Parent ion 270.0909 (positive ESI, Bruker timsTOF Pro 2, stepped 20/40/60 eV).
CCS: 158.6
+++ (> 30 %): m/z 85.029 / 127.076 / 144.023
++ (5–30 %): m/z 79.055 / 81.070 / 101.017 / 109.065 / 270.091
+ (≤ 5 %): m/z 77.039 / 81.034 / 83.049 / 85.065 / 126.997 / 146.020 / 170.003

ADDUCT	[M+H]+
FORMULA	C11H15N3O3S
SMILES	NC(=O)c1cnc(NC(=O)CCC2CCCO2)s1
